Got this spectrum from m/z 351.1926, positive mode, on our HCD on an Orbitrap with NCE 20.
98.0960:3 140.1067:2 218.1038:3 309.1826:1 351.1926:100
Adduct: [M+H]+
Neutral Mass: 350.1855
Formula: C19H22N6O
Fragments: 98.0960 C6H12N+
Name: 1-(4-{[(9-phenyl-9H-purin-6-yl)amino]methyl}piperidin-1-yl)ethan-1-one
Smiles: CC(=O)N1CCC(CNc2ncnc3c2ncn3-c2ccccc2)CC1
